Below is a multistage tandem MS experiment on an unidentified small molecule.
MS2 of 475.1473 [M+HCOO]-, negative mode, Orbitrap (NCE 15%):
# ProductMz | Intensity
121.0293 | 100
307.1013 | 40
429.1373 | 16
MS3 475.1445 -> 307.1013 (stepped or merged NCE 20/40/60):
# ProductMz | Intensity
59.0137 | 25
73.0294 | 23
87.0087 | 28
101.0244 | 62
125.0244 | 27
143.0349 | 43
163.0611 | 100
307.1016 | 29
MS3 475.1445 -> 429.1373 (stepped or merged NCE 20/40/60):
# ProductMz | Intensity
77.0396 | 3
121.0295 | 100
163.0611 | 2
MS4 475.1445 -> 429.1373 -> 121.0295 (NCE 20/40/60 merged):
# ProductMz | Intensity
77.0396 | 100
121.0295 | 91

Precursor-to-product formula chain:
C20H27O13- -(C8H8O4)-> C12H19O9-
C20H27O13- -(CH2O2)-> C19H25O11- -(C12H20O9)-> C7H5O2-
Best-fit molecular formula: C19H26O11
Chemical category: Organooxygen compounds / Carbohydrates and carbohydrate conjugates
SMILES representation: O=C(OCC1OC(OC2COC(CO)C(O)C2O)C(O)C(O)C1O)c1ccccc1
